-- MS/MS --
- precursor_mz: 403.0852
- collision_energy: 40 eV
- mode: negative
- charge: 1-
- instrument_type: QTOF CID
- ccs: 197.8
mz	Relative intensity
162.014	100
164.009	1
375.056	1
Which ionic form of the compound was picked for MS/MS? [M-H]-. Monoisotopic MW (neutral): 404.0919. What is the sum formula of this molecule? C19H15F3N4OS. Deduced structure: O=C(NC1(c2cccc(C(F)(F)F)c2)CCC1)c1cnc(-c2ncccn2)s1.
